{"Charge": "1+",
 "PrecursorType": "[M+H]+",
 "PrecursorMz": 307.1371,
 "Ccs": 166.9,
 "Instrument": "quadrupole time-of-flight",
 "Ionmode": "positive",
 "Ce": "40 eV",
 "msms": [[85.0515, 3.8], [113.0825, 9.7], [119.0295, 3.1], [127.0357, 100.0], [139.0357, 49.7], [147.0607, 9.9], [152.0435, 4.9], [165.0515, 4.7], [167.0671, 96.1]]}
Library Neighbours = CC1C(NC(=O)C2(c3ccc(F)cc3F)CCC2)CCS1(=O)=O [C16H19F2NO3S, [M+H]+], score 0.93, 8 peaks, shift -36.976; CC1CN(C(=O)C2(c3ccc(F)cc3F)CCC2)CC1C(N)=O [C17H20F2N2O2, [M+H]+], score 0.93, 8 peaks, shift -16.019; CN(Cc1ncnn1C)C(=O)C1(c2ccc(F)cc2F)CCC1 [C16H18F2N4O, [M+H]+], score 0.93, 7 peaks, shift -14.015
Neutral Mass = 306.1292
Formula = C15H16F2N4O
Smiles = CCn1cnnc1NC(=O)C1(c2ccc(F)cc2F)CCC1
